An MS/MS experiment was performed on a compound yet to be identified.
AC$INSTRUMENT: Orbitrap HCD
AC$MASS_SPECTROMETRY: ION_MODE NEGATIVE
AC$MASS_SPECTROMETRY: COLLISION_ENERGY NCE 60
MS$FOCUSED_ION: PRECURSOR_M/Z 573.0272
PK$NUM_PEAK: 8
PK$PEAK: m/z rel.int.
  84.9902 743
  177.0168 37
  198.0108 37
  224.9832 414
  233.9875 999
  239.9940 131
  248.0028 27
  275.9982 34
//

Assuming [M-H]-, subtracting the adduct gives 573.0272 + 1.0073 = 574.0345 Da for the neutral.
Formula: C24H19Cl2F3N2O5S, +0.2 ppm, RDBE 14 (one of 482 candidates at 5 ppm).
Fragment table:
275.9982 C14H8Cl2NO-, loss of C10H10F3NO4S
198.0108 C12H5ClN-, loss of C12H13ClF3NO5S
84.9902 CF3O-, loss of C23H18Cl2N2O4S
On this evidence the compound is Anticancer agent 7 (C24H19Cl2F3N2O5S), SMILES O=S(=O)(NC1COCC(n2c3ccc(Cl)cc3c3cc(Cl)ccc32)C1O)c1ccc(OC(F)(F)F)cc1.
